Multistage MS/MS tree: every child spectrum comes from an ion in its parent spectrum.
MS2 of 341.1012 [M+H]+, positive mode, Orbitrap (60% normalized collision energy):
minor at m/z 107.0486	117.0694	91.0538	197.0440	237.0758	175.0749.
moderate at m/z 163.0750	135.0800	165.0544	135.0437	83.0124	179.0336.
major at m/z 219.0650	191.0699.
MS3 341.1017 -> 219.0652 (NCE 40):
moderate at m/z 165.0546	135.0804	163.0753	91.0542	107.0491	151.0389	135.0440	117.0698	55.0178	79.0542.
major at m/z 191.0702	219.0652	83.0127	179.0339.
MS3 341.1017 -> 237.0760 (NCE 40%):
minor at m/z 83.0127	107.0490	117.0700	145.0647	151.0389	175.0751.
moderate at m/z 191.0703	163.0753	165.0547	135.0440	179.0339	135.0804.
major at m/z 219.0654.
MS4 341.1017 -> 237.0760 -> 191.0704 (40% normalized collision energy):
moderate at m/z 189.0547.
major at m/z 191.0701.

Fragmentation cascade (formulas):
C19H17O6+ -(C7H6O2)-> C12H11O4+
{"formula": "C19H16O6", "np_class": "Polyketides > Chromanes > Chromones", "smiles": "Oc1c(C)c(O)c(C)c2occ(Cc3ccc4c(c3)OCO4)c(=O)c12", "name": "Methylophiopogonone A"}
